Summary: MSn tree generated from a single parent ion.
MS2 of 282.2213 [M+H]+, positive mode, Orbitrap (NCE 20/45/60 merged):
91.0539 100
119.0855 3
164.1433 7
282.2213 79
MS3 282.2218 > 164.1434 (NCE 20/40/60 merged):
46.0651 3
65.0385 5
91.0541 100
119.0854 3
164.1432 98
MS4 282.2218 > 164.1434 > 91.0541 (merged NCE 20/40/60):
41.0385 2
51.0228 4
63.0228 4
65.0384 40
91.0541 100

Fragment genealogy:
C20H28N+ -(C9H10)-> C11H18N+ -(C4H11N)-> C7H7+
Suggest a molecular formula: C20H27N. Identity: Alverine. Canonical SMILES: CCN(CCCc1ccccc1)CCCc1ccccc1.
